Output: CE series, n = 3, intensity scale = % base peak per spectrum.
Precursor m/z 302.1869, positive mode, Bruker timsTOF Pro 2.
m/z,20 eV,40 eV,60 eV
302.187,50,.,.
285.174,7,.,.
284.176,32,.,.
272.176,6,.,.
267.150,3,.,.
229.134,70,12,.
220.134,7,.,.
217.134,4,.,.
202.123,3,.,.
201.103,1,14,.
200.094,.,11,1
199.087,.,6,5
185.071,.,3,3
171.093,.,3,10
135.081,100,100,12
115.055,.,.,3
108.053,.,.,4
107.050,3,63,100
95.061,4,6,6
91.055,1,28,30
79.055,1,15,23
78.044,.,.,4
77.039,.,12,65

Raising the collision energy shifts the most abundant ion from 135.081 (C9H11O+) to 107.050 (C7H7O+).
{"adduct": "[M+H]+", "formula": "C17H23N3O2", "smiles": "C1(NCc2cccc(OCC)c2)CCOC1c1ccnn1C"}
